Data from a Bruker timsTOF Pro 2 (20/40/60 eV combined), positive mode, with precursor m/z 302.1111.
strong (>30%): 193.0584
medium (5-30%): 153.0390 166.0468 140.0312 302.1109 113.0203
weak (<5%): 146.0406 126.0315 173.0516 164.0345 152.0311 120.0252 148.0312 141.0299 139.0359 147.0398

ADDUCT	[M+H]+
NEUTRAL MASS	301.1027
PRECURSOR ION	C16H14F2N3O+
FRAGMENTS	193.0584 C10H7F2N2+, 146.0406 C9H5FN+, 113.0203 C6H3F2+
FORMULA	C16H13F2N3O
SMILES	c1cc(C)cc(=O)n1Cc1ccn(-c2ccc(F)cc2F)n1
